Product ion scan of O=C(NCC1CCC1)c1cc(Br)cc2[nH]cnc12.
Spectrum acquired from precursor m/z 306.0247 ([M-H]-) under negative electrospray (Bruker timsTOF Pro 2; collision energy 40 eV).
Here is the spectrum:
large: 277.993 [C11H9BrN3O-] 194.956 [C7H4BrN2-] 78.919 [Br-]. medium: 306.023 [C13H13BrN3O-].
